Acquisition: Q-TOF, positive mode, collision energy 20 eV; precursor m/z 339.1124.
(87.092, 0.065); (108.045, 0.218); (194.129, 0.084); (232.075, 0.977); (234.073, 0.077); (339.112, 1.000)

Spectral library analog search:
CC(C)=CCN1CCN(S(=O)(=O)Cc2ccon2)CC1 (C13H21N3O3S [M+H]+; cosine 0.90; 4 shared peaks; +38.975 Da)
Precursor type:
[M+H]+
Formula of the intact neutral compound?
C14H18N4O4S
Which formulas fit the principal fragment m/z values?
232.075 C8H14N3O3S+; 194.129 C10H16N3O+; 108.045 C6H6NO+; 87.092 C4H11N2+
Q: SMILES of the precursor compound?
O=S(=O)(Cc1ccon1)N1CCN(Cc2ncccc2O)CC1
Library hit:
2-({4-[(1,2-oxazol-3-yl)methanesulfonyl]piperazin-1-yl}methyl)pyridin-3-ol
